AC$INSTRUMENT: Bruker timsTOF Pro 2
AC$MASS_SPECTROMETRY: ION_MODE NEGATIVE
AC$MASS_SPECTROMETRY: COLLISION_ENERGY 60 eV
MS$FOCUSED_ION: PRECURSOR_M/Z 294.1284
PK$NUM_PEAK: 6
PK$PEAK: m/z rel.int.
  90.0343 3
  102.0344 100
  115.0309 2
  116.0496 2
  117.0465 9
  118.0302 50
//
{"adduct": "[M-H]-", "fragments": "102.0344 C7H4N-", "formula": "C14H21N3O2S", "groups": "primary amine; nitrile; sulfonamide; benzene ring", "smiles": "N#Cc1ccc(S(=O)(=O)NC(C)(CN)CC(C)C)cc1"}
